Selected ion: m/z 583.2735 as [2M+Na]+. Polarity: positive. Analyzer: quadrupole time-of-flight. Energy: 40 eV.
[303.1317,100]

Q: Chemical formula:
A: C14H20N2O4
Q: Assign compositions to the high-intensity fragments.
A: 303.1317 C14H20N2NaO4+
